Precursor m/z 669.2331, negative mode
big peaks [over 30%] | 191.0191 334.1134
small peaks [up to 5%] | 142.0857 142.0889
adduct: [2M-H]-
neutral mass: 335.1205
formula: C12H16F3N5O3
fragments: 334.1134 C12H15F3N5O3-; 191.0191 C5H2F3N4O-
smiles: CC1CN(C(=O)NCc2nc(C(F)(F)F)n[nH]2)CCC1C(=O)O
instrument: Bruker timsTOF Pro 2
collision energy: 40 eV
ccs: 236.0
